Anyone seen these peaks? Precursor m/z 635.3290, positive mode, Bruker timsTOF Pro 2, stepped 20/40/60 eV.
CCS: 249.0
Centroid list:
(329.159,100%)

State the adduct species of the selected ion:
[2M+Na]+
Neutral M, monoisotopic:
306.1692
Molecular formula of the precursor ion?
C30H44N8NaO6+
Formula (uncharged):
C15H22N4O3
Ring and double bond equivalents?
7
Functional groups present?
amide, methoxy, pyrrolidine, pyrazole
Canonical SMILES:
CNC(=O)C1(COC)CCCN1C(=O)c1cnn(C2CC2)c1
